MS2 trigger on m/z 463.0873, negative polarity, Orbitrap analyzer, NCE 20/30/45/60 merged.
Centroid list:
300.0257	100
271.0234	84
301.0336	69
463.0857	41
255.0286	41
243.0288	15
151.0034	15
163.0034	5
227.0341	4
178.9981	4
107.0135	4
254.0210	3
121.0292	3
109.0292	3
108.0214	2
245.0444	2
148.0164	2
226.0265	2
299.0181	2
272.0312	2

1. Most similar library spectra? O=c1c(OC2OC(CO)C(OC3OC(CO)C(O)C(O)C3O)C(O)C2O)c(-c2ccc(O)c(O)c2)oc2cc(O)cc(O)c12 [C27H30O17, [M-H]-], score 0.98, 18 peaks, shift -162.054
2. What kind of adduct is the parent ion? [M-H]-
3. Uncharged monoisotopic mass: 464.0955
4. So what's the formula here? C21H20O12
5. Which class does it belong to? Flavonoids / Flavonoid glycosides
6. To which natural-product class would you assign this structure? Shikimates and Phenylpropanoids / Flavonoids / Flavonols
7. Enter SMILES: O=c1c(OC2OC(CO)C(O)C(O)C2O)c(-c2ccc(O)c(O)c2)oc2cc(O)cc(O)c12
